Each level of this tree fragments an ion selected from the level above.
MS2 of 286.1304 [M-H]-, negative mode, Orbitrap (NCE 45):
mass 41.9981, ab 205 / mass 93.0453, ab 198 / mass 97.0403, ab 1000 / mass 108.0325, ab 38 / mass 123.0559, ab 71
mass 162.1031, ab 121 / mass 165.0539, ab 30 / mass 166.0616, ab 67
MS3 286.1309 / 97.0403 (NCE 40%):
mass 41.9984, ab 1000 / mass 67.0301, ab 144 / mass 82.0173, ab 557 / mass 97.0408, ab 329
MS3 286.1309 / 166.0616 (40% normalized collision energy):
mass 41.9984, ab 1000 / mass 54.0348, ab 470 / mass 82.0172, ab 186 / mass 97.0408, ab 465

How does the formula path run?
C14H16N5O2-, minus C10H11N3O gives C4H5N2O-
C14H16N5O2-, minus C7H8N2 gives C7H8N3O2-
Q: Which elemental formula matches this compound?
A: C14H17N5O2
Q: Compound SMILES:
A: Cn1c(C(=O)N2CCN(c3ccncc3)CC2)c[nH]c1=O
